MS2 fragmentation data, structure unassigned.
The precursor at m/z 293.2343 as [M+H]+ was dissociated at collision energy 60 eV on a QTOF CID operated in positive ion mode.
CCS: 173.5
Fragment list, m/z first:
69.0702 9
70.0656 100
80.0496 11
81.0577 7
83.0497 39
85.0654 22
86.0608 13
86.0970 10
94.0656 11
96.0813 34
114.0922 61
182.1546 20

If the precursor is [M+H]+, then M = 293.2343 - 1.0073 = 292.2270 Da.
Even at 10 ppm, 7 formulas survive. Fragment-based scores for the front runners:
C13H29FN4O2 -1.5 ppm, 66%
C16H28N4O +2.4 ppm, 100%
C14H33N2O2P -3.2 ppm, 66%
C9H25FN10 +7.7 ppm, 71%
m/z 114.0922 fits C6H12NO+ from C16H28N4O but has no sub-formula in C9H25FN10.
Top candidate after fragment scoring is C16H28N4O at +2.4 ppm with RDBE 5.
What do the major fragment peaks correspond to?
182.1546 C11H20NO+, loss of C5H9N3
114.0922 C6H12NO+, loss of C10H17N3
96.0813 C6H10N+, loss of C10H19N3O
94.0656 C6H8N+, loss of C10H21N3O
86.0970 C5H12N+, loss of C11H17N3O
85.0654 C5H9O+, loss of C11H20N4
83.0497 C5H7O+, loss of C11H22N4
80.0496 C5H6N+, loss of C11H23N3O
70.0656 C4H8N+, loss of C12H21N3O
Pieces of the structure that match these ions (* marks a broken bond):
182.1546 *CN(CC1CCCO1)C1CCCC1
114.0922 *CN(*)CC1CCCO1
86.0970 *N(*)C1CCCC1
85.0654 *CC1CCCO1
Note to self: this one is CCc1nnc(CN(CC2CCCO2)C2CCCC2)n1C, C16H28N4O.
